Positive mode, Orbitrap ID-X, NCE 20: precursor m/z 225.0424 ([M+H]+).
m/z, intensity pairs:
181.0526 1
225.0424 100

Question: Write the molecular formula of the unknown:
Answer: C10H9ClN2O2
Question: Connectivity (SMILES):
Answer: CCc1nc2ccc(Cl)cn2c1C(=O)O
